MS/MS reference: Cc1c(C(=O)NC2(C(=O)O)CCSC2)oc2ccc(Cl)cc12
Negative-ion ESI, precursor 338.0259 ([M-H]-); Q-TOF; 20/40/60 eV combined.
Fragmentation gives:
mz,intensity
101.039,2
137.016,13
165.012,44
248.049,100
294.036,3
338.026,7
